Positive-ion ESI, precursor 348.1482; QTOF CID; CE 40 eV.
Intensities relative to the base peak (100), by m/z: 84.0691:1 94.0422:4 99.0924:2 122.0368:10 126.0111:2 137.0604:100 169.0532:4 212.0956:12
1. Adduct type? [M+H]+
2. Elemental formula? C18H22ClN3O2
3. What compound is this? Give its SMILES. c1cc(CN2CCN(Cc3ccc(O)c(OC)c3)CC2)ncc1Cl
